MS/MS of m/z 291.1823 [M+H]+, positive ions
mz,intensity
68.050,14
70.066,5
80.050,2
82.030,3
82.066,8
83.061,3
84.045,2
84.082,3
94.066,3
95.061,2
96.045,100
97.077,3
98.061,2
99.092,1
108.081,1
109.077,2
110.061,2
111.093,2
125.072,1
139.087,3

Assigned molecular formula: C15H22N4O2. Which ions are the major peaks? 96.045 C5H6NO+; 94.066 C6H8N+; 82.066 C5H8N+; 70.066 C4H8N+; 68.050 C4H6N+. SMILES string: Cc1cc(CN2CCCN(Cc3cc(C)no3)CC2)on1. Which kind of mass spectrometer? Bruker timsTOF Pro 2. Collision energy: 60 eV. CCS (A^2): 167.4.
